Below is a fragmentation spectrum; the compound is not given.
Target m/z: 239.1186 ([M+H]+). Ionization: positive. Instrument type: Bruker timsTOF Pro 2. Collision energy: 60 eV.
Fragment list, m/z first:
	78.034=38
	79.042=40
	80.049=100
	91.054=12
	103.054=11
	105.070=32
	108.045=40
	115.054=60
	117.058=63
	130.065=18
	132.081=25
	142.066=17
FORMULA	C15H14N2O
SMILES	O=C(c1cccnc1)N1CCc2ccccc2C1
